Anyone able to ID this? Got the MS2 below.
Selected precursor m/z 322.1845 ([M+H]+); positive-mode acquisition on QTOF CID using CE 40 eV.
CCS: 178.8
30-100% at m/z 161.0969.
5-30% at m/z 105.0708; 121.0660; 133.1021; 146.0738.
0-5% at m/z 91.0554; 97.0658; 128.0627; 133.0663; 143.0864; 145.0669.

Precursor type [M+H]+; M(neutral) = 322.1845 - 1.0073 = 321.1772 Da.
18 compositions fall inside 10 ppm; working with C18H27NO2S (+3.0 ppm; RDBE 6).
Here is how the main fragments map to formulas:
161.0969 C11H13O+, loss of C7H15NOS
146.0738 C10H10O+, loss of C8H18NOS
143.0864 C11H11+, loss of C7H17NO2S
133.1021 C10H13+, loss of C8H15NO2S
133.0663 C9H9O+, loss of C9H19NOS
121.0660 C8H9O+, loss of C10H19NOS
105.0708 C8H9+, loss of C10H19NO2S
Bond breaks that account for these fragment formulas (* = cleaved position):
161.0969 *C1CCCOc2cc(C)ccc21
146.0738 *c1ccc2c(c1)OCCCC2*
133.0663 *CCOc1cc(C)ccc1*
121.0660 *COc1cc(C)ccc1*
Answer: C18H27NO2S, CSC1(CNC2CCCOc3cc(C)ccc32)CCOCC1
